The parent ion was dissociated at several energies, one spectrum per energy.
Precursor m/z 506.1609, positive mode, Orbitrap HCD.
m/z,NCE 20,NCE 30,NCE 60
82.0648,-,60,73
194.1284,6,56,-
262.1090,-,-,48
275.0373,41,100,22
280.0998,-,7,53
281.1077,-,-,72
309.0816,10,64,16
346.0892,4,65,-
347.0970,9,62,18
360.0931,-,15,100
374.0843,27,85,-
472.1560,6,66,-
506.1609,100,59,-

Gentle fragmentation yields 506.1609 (C21H25FN7O5S+) as the main ion, while stronger fragmentation makes 360.0931 (C16H15FN5O2S+) the main ion.
Q: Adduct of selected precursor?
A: [M+H]+
Q: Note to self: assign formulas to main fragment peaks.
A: 472.1560 C21H23FN7O3S+; 360.0931 C16H15FN5O2S+; 347.0970 C16H16FN4O2S+; 309.0816 C13H14FN4O2S+; 194.1284 C10H16N3O+; 82.0648 C5H8N+
Q: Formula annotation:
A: C21H24FN7O5S
Q: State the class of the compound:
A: Benzenesulfonyl compounds
Q: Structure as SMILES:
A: CC(C)c1noc(C2CCN(c3ncnc(Nc4ccc(S(C)(=O)=O)cc4F)c3[N+](=O)[O-])CC2)n1
